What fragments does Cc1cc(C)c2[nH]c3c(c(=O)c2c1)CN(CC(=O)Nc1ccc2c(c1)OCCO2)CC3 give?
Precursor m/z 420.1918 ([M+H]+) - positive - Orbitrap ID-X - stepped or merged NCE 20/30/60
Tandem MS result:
42.034:25[C2H4N+] 152.070:37[C8H10NO2+] 164.070:999[C9H10NO2+] 172.112:74[C12H14N+] 200.107:302[C13H14NO+] 212.107:453[C14H14NO+] 214.123:28[C14H16NO+] 221.092:329[C11H13N2O3+] 233.092:24[C12H13N2O3+] 241.134:392[C15H17N2O+] 420.191:878[C24H26N3O4+]
